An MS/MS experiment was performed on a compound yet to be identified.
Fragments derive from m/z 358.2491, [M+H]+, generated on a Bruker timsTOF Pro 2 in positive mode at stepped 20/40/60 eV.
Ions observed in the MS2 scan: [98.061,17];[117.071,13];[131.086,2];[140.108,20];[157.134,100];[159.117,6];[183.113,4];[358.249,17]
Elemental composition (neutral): C21H31N3O2
Structure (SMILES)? CCCN1CC(CNC(=O)NCC2CCc3ccccc3CC2)CC1=O
